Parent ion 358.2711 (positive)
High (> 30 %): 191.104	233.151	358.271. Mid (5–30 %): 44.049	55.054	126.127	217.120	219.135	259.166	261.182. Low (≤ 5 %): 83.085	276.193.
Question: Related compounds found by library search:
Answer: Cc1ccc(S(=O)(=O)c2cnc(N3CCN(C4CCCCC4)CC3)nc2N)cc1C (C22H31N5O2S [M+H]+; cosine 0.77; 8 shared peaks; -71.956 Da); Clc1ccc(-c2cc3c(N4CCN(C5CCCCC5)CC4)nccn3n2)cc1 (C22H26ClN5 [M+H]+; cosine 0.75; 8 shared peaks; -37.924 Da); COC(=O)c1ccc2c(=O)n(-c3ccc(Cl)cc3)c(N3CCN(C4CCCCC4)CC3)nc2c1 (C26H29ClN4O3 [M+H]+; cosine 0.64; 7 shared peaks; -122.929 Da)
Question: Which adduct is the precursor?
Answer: [M+H]+
Question: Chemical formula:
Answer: C19H31N7
Question: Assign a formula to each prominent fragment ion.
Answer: 261.182 C13H21N6+, 233.151 C11H17N6+, 191.104 C8H11N6+
Question: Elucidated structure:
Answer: CC(C)Nc1nc(N2CCN(C3CCCCC3)CC2)nc2c1cnn2C
Question: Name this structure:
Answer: 6-(4-CYCLOHEXYLPIPERAZIN-1-YL)-1-METHYL-N-(PROPAN-2-YL)-1H-PYRAZOLO[3,4-D]PYRIMIDIN-4-AMINE
Question: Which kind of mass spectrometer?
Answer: Orbitrap ID-X
Question: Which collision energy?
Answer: NCE 20/45/60 merged
